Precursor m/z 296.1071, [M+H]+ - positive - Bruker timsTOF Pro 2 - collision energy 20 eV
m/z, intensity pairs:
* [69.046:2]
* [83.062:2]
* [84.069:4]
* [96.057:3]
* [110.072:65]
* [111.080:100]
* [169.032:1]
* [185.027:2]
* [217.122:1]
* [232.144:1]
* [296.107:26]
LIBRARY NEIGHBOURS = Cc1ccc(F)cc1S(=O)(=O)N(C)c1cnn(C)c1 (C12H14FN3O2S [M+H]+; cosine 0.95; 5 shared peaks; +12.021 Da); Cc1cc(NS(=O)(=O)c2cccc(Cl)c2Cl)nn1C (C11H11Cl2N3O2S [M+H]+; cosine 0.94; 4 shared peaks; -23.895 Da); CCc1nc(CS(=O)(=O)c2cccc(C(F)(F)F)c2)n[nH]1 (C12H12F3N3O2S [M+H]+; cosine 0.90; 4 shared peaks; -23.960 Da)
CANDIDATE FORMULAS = C11H11F2N7O (+1.7 ppm), C13H17N3O3S (+2.6 ppm), C14H18NO4P (+8.4 ppm), C10H21N3O3S2 (-8.8 ppm); 34 CHNOPSFCl formulas within 10 ppm
FORMULA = C13H17N3O3S
PRECURSOR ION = C13H18N3O3S+
SMILES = COc1ccc(C)cc1S(=O)(=O)N(C)c1cnn(C)c1
